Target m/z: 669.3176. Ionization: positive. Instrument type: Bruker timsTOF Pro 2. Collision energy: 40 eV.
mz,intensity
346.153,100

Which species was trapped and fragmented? [2M+Na]+. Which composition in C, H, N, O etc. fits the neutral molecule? C19H21N3O2. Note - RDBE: 11.
